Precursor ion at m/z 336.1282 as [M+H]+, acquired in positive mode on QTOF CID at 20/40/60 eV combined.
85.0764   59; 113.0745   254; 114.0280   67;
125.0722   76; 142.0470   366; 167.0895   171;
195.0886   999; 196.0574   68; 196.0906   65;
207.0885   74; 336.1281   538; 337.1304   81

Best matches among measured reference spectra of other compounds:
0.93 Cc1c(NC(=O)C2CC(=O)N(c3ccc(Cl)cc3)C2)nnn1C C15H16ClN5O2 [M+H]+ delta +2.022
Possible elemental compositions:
C14H20ClF2N3O2 (-0.9 ppm), C11H23F2NO6S (-1.5 ppm), C10H21F3N3O4P (-3.7 ppm), C15H15F2N5O2 (+4.6 ppm); 59 CHNOPSFCl formulas within 10 ppm
Which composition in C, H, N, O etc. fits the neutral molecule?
C15H15F2N5O2
Elucidated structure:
Cc1c(NC(=O)C2CC(=O)N(c3cc(F)cc(F)c3)C2)nnn1C
Known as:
1-(3,5-difluorophenyl)-N-(1,5-dimethyl-1H-1,2,3-triazol-4-yl)-5-oxopyrrolidine-3-carboxamide
